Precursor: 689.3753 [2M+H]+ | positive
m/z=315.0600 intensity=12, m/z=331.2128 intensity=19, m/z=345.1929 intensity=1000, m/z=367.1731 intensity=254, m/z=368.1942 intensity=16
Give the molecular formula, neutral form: C18H24N4O3
For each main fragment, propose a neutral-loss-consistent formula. 345.1929 C18H25N4O3+
Instrument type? Bruker timsTOF Pro 2
Energy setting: 20 eV
Collision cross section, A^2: 258.8
